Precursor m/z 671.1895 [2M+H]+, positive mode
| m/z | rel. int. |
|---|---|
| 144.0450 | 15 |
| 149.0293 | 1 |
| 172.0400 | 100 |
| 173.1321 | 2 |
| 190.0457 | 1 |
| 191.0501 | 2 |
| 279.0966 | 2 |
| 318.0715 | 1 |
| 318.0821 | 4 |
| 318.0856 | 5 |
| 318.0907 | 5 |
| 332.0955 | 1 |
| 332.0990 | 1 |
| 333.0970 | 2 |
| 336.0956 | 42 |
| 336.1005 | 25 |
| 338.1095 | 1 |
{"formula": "C18H13N3O4", "fragments": "318.0856 C18H12N3O3+, 172.0400 C10H6NO2+, 144.0450 C9H6NO+", "groups": "amide, lactam, benzene ring, pyridine", "smiles": "O=C1COc2ccc(NC(=O)c3cc4ccccc4c(=O)[nH]3)cc2N1", "name": "1-oxo-N-(3-oxo-3,4-dihydro-2H-1,4-benzoxazin-6-yl)-1,2-dihydroisoquinoline-3-carboxamide", "instrument": "Bruker timsTOF Pro 2", "collision_energy": "40 eV", "ccs": "261.4"}
